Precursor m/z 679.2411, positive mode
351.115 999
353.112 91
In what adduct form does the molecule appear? [2M+Na]+. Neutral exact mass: 328.1257. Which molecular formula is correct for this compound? C15H21FN2O3S. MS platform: Bruker timsTOF Pro 2. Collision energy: stepped 20/40/60 eV. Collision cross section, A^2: 257.9.
